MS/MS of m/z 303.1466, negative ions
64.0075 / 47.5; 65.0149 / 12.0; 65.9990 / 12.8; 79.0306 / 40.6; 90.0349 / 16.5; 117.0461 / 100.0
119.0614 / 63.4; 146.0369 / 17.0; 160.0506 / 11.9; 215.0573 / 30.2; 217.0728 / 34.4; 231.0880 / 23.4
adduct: [M-H]-
formula: C15H20N4O3
smiles: Cn1c(NC2C3CCOC3C2(C)C)c(C#N)c(=O)n(C)c1=O
instrument: Bruker timsTOF Pro 2
collision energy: 60 eV
ccs: 170.5
